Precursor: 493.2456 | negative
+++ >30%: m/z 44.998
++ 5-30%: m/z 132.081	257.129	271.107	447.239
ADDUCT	[M+HCOO]-
CANDIDATE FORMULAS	C26H32N4O3 (-0.1 ppm), C13H31F3N10O4 (-1.8 ppm), C21H32F4N4O2 (+2.8 ppm); 56 CHNOPSFCl formulas within 5 ppm
FORMULA	C26H32N4O3
FRAGMENTS	447.239 C26H31N4O3-, 257.129 C15H17N2O2-
GROUPS	amide, lactam, aniline nitrogen, benzene ring, piperazine
SMILES	Cc1cccc(N2CCN(C(=O)C3CC(=O)N(c4cccc(NC(=O)C(C)C)c4)C3)CC2)c1
NAME	2-METHYL-N-(3-{4-[4-(3-METHYLPHENYL)PIPERAZINE-1-CARBONYL]-2-OXOPYRROLIDIN-1-YL}PHENYL)PROPANAMIDE
INSTRUMENT	Orbitrap ID-X
COLLISION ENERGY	NCE 60%
